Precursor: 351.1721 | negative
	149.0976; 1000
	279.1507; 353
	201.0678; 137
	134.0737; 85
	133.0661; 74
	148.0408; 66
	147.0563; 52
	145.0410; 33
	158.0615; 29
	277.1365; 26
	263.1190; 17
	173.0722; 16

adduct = [M-H]-
formula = C21H24N2O3
fragments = 279.1507 C18H19N2O-; 201.0678 C11H9N2O2-; 149.0976 C10H13O-; 134.0737 C9H10O-; 133.0661 C9H9O-
smiles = CC(Oc1cccc(C(C)(C)C)c1)C(=O)Nc1cccc2c1CNC2=O
instrument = Bruker timsTOF Pro 2
collision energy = 40 eV
ccs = 190.0
